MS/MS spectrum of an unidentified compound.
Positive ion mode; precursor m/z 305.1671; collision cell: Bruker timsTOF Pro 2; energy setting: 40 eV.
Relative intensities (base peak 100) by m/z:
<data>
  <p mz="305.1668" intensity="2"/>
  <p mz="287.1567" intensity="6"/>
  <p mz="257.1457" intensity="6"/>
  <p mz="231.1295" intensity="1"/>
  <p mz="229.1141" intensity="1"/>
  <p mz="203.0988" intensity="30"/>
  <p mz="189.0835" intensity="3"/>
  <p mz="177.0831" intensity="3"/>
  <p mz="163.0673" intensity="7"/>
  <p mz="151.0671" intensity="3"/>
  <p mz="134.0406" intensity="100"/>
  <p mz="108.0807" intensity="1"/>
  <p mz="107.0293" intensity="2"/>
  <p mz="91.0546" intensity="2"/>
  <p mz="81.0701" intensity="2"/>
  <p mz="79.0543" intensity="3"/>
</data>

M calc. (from [M+H]+): 305.1671 - 1.0073 = 304.1598 Da
There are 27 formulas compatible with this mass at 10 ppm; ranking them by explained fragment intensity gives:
C17H21FN2O2 +3.7 ppm, 99%
C8H23F2N6O2P +3.3 ppm, 33%
C7H19F3N8O2 +5.0 ppm, 28%
C10H18F2N8O +8.7 ppm, 27%
Assigned: C17H21FN2O2; ppm error +3.7; rings + double bonds 8.
What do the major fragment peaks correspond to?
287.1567 C17H20FN2O+, loss of water (H2O)
257.1457 C16H18FN2+, loss of CH4O2
203.0988 C12H12FN2+, loss of C5H10O2
163.0673 C9H8FN2+, loss of C8H14O2
134.0406 C8H5FN+, loss of C9H17NO2
Observed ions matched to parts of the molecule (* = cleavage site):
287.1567 *C1CCOCC1C1CCCN1Cc1ccc(F)cc1C#N
203.0988 *C1CCCN1Cc1ccc(F)cc1C#N
163.0673 *CN(*)Cc1ccc(F)cc1C#N
134.0406 *Cc1ccc(F)cc1C#N
Final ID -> N#Cc1cc(F)ccc1CN1CCCC1C1COCCC1O | C17H21FN2O2
